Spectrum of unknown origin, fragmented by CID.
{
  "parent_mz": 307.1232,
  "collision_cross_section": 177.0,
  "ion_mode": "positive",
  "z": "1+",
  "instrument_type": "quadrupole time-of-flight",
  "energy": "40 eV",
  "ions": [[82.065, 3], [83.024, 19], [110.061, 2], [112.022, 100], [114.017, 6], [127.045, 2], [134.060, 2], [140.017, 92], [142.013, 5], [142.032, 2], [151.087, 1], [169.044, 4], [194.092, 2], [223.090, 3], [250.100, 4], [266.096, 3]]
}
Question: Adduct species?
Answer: [M+H]+
Question: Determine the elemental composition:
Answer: C14H18N4O2S
Question: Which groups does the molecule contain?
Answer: amide, piperidine, thiazole
Question: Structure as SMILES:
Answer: CCc1ncc(C(=O)N2CCC(c3nc(C)no3)CC2)s1
